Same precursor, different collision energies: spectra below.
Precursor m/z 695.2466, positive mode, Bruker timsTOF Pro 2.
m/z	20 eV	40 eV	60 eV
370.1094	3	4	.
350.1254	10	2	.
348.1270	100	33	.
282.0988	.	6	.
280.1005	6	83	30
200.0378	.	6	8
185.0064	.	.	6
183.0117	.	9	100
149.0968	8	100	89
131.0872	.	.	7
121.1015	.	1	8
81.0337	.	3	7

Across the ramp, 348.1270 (C18H22NO4S+) is the base peak at the low end and 183.0117 (C8H7O3S+) at the high end.
ADDUCT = [2M+H]+
FRAGMENTS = 348.1270 C18H22NO4S+, 280.1005 C14H18NO3S+, 183.0117 C8H7O3S+, 149.0968 C10H13O+
FORMULA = C18H21NO4S
SMILES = CC1CCN(C(=O)c2cccc(S(C)(=O)=O)c2)C(c2ccco2)C1
